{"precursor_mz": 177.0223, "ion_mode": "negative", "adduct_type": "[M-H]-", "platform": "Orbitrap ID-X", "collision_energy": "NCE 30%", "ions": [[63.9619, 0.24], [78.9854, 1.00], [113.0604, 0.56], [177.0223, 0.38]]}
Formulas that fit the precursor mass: C9H7ClN2 (-1.1 ppm), C6H10O4S (-2.3 ppm), C7H3FN4O (+2.7 ppm), C4H4F2N4O2 (-3.7 ppm)
Identify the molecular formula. C6H10O4S
NEUTRAL_LOSSES: O2S (sulfur dioxide) to 113.0604
SMILES: O=C(O)C1CCS(=O)(=O)CC1
